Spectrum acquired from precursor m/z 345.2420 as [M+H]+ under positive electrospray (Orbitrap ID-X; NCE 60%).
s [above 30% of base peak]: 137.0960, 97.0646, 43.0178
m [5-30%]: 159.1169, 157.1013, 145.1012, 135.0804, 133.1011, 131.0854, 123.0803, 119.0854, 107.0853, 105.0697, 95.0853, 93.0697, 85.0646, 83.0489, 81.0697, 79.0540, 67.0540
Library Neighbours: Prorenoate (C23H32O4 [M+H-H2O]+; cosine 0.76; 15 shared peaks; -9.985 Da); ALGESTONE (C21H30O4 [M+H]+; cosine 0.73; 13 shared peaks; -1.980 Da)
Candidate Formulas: C22H32O3 (-1.2 ppm), C17H33ClN4O (+1.3 ppm), C16H33N4O2P (+1.8 ppm), C15H32N6OS (-3.2 ppm); 9 CHNOPSFCl formulas within 5 ppm
Formula: C22H32O3
